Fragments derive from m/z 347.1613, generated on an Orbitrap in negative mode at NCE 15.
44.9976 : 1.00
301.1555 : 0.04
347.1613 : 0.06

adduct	[M+HCOO]-
formula	C17H22N2O3
smiles	O=C(NCCCc1ccccc1)NCCC(O)c1ccoc1
